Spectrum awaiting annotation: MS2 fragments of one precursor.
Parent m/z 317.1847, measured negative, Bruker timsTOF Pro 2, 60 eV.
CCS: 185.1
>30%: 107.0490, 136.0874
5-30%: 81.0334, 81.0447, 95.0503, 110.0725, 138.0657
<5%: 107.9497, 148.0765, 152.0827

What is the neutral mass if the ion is [M-H]-? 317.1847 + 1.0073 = 318.1920 Da.
Elemental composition C14H22N8O (+1.0 ppm, RDBE 8), picked from 17 formulas within 10 ppm.
Annotated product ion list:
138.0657 C6H8N3O-, loss of C8H13N5
136.0874 C7H10N3-, loss of C7H11N5O
110.0725 C5H8N3-, loss of C9H13N5O
81.0447 C4H5N2-, loss of C10H16N6O
81.0334 C5H5O-, loss of C9H16N8
Parts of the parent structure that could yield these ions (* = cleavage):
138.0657 *OC(*)c1nc(CCC)n[nH]1
136.0874 *CC(*)c1nc(CCC)n[nH]1
110.0725 *c1nc(CCC)n[nH]1
All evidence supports C14H22N8O with the connectivity CCCc1n[nH]c(C2CN(Cc3nnnn3C3CC3)CCO2)n1.
